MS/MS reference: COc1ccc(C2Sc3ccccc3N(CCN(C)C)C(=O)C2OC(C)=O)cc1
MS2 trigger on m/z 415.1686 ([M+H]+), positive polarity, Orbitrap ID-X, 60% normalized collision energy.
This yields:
**strong (30-100%)** 150.0367, 178.0318
**medium (5-30%)** 109.0103, 72.0804, 137.0593
**weak (0-5%)** 121.0644, 191.0395, 58.0648
